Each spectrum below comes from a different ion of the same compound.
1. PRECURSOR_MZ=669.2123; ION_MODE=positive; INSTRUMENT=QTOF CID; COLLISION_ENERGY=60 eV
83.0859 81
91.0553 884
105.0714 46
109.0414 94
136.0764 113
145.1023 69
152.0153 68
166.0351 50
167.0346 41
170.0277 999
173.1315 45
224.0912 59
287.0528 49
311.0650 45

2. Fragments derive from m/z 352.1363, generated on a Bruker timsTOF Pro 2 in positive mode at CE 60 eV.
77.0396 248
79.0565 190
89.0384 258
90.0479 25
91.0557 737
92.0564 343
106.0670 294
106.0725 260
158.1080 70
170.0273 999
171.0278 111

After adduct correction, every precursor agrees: 334.1025 from 669.2123 as [2M+H]+; 334.1025 from 352.1363 as [M+NH4]+.
Question: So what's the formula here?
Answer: C13H22N2O4S2
Question: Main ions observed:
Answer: from the [M+NH4]+ precursor, 170.0273 C7H8NO2S+, 106.0670 C4H12NS+, 91.0557 C7H7+, 89.0384 C7H5+, 77.0396 C6H5+
Question: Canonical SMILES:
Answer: CC(C)(C)CCS(=O)(=O)NCc1cccc(S(N)(=O)=O)c1
